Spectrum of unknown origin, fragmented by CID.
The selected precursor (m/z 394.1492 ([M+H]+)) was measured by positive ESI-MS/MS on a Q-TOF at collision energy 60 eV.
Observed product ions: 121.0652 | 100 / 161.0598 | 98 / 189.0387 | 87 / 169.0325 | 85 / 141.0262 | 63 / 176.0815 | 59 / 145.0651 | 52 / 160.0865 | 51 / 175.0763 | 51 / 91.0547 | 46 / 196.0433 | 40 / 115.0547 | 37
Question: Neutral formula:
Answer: C18H18F3N5O2
Question: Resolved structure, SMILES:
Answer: COc1ccc(C2CCCN2c2ccc3nnc(C(F)(F)F)n3n2)c(OC)c1
